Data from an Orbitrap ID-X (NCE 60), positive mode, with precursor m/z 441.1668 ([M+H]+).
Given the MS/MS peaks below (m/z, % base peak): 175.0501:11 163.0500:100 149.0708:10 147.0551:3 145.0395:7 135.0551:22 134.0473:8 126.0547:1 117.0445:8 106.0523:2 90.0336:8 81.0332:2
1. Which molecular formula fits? C24H20N6O3
2. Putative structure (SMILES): COc1ccn2c(C(=O)Nc3ccc(NC(=O)c4cc5ccccn5n4)cc3C)cnc2c1
